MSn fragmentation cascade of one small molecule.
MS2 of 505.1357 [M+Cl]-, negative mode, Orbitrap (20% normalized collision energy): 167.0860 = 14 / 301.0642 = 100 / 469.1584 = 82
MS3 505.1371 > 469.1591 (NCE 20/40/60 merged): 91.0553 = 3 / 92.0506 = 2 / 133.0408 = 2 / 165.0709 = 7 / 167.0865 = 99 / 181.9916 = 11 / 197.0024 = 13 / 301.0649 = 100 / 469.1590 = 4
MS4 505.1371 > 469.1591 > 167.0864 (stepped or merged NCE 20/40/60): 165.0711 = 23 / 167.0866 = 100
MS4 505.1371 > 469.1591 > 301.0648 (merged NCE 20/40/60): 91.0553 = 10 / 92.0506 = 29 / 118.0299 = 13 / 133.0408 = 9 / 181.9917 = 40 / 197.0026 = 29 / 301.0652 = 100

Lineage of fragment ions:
C28H26ClN2O3S- -(ClH)-> C28H25N2O3S- -(C15H14N2O3S)-> C13H11-
C28H26ClN2O3S- -(ClH)-> C28H25N2O3S- -(C13H12)-> C15H13N2O3S-
FORMULA: C28H26N2O3S
SMILES: O=C(Nc1ccc(S(=O)(=O)NCCc2ccccc2)cc1)C(c1ccccc1)c1ccccc1
NAME: 2,2-diphenyl-N-(4-{[(2-phenylethyl)amino]sulfonyl}phenyl)acetamide
